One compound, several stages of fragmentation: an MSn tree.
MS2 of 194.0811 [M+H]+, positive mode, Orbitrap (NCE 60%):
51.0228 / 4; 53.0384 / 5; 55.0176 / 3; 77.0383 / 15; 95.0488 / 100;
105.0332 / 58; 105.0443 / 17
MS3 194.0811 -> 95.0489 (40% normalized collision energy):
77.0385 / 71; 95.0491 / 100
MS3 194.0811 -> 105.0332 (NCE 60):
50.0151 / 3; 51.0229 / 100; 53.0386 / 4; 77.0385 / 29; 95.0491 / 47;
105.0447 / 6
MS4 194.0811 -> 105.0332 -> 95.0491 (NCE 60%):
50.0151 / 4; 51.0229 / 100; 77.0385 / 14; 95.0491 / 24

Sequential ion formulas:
C10H12NO3+ -(C3H7NO2)-> C7H5O+
Which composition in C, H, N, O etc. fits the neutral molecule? C10H11NO3. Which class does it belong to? Benzenoids / Benzene and substituted derivatives. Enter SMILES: O=C(O)CCNC(=O)c1ccccc1. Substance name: Betamipron.
